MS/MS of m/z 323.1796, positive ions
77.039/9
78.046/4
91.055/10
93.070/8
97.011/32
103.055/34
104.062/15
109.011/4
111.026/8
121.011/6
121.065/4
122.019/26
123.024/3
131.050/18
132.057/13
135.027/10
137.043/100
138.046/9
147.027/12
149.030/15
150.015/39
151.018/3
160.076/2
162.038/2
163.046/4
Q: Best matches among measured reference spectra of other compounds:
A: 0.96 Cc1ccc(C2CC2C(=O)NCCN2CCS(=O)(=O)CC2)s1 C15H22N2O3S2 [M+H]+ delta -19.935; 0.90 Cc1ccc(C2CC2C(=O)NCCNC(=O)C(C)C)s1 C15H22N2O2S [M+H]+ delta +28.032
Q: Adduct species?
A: [M+H]+
Q: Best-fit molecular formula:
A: C17H26N2O2S
Q: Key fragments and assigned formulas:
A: 150.015 C8H6OS+; 137.043 C8H9S+; 97.011 C5H5S+
Q: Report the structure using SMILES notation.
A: C(=O)(NCCN1CC(C)OC(C)C1)C1CC1c1ccc(C)s1
Q: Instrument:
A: Bruker timsTOF Pro 2
Q: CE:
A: 60 eV
Q: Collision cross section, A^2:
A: 185.3
